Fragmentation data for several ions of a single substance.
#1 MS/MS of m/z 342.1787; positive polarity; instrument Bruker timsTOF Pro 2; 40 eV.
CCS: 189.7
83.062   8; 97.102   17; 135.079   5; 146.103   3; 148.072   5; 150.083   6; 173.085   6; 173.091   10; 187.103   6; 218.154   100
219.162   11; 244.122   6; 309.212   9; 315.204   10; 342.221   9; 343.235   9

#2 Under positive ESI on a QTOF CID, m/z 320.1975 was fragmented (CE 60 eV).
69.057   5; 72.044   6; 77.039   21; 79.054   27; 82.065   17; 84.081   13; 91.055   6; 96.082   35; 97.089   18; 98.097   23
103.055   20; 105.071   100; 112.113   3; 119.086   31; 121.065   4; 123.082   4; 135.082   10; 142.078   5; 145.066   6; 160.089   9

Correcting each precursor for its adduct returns 319.1895 from 342.1787 as [M+Na]+; 319.1902 from 320.1975 as [M+H]+.
Q: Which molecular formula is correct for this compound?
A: C17H25N3O3
Q: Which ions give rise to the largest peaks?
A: from the [M+H]+ precursor, 119.086 C9H11+; 105.071 C8H9+; 98.097 C6H12N+; 96.082 C6H10N+; 79.054 C6H7+
Q: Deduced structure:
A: Cc1ccc(C)c(OC2CCN(CCC(=O)NC(N)=O)CC2)c1
